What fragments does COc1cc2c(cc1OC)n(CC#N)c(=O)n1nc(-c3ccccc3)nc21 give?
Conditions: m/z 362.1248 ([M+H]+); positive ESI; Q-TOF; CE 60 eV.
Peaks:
# Large, 30-100%
77.039 [C6H5+], 104.050, 119.061, 120.049, 145.040, 279.088 [C15H11N4O2+]
# Medium, 5-30%
148.047, 161.031, 223.095, 236.071, 251.091, 291.088 [C16H11N4O2+]
Ion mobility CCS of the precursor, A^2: 188.2
